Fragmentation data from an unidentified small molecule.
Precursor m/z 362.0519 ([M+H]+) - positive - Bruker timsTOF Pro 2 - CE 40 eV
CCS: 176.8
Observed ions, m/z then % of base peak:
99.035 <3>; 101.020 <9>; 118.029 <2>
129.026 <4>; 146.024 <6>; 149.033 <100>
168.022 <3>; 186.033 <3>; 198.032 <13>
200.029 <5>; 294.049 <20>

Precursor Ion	C14H12ClF3N3O3+
Formula	C14H11ClF3N3O3
Rdbe	9
Smiles	c1cc(C(F)(F)F)nn1CC(=O)Nc1cc(C(=O)OC)ccc1Cl
